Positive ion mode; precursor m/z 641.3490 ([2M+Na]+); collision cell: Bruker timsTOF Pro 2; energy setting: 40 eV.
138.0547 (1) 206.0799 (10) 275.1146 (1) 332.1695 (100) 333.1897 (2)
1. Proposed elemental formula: C14H23N5O3
2. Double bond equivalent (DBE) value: 6
3. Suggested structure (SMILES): O(C)C1CCCCN(CC(=O)Nc2nc(C)nn2CC)C1=O
